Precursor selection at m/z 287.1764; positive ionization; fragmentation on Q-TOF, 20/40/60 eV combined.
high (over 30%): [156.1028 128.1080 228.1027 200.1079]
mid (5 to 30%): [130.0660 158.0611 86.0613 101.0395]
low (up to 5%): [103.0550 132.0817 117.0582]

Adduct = [M+H]+
Formula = C17H22N2O2
Smiles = c1(N(C)C(=O)CCCC(=O)NCCC)cccc(C#C)c1
